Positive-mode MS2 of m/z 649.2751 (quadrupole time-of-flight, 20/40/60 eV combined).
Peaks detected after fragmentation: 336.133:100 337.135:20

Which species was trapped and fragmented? [2M+Na]+. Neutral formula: C17H19N3O3. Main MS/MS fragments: 336.133 C17H19N3NaO3+. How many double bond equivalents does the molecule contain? 10.
